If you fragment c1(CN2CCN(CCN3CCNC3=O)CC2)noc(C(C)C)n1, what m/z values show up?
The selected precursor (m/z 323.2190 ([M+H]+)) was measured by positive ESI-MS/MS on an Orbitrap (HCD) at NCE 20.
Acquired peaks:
| m/z | rel. int. |
|---|---|
| 113.0710 | 21 |
| 125.1073 | 10 |
| 211.1555 | 46 |
| 323.2192 | 100 |
